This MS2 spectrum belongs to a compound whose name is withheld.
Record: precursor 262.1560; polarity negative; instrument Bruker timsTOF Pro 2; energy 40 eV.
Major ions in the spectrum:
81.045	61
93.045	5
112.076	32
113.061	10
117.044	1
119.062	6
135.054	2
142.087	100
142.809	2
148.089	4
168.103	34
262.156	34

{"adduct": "[M-H]-", "formula": "C14H21N3O2", "groups": "amide; imidazole", "smiles": "O1CCCC(C)(C(=O)NC2CCc3[nH]cnc3C2)C1"}
